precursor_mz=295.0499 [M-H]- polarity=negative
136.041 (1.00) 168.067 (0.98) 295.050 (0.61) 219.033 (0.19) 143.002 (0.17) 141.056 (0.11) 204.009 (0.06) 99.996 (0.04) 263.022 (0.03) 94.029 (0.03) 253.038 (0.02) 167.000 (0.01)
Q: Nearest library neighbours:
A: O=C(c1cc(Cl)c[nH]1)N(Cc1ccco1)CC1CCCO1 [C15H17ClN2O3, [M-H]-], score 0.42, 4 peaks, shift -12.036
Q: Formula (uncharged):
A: C13H13ClN2O4
Q: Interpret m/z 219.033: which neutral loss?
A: C2H4O3
Q: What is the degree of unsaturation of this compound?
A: 8
Q: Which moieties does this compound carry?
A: ester, amide, methoxy, furan, aryl chloride
Q: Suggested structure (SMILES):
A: COC(=O)c1cc(CNC(=O)c2cc(Cl)c[nH]2)oc1C
Q: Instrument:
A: Bruker timsTOF Pro 2
Q: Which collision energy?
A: 20 eV
Q: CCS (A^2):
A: 174.8
